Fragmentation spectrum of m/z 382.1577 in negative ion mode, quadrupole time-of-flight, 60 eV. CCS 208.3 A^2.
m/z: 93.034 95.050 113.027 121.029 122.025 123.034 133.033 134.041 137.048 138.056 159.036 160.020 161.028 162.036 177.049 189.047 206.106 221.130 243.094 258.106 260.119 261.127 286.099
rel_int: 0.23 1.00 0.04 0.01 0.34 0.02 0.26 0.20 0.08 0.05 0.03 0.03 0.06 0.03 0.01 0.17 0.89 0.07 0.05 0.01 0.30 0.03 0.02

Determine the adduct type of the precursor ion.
[M-H]-
Composition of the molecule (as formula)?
C21H22FN3O3
SMILES:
Cc1cc(C(=O)NC2CCN(C(=O)c3c[nH]c4cc(F)ccc34)CC2)c(C)o1
